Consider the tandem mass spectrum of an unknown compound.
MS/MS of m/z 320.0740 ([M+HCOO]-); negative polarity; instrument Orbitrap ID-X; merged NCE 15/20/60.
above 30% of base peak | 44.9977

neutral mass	275.0762
precursor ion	C11H18N3O4S2-
formula	C10H17N3O2S2
rdbe	4
groups	sulfone
smiles	CC(C)(C)c1nsc(N2CC(S(C)(=O)=O)C2)n1
